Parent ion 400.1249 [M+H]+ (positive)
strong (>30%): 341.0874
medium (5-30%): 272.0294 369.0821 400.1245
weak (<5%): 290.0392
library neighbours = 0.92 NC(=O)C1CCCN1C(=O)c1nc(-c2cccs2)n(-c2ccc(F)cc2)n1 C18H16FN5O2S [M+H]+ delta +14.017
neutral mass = 399.1165
formula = C19H18FN5O2S
fragments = 369.0821 C18H14FN4O2S+, 341.0874 C17H14FN4OS+, 272.0294 C13H7FN3OS+
groups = amide; benzene ring; pyrrolidine; thiophene; aryl fluoride
smiles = CNC(=O)C1CCCN1C(=O)c1nc(-c2cccs2)n(-c2ccc(F)cc2)n1
instrument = Bruker timsTOF Pro 2
collision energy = 20 eV
ccs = 193.4
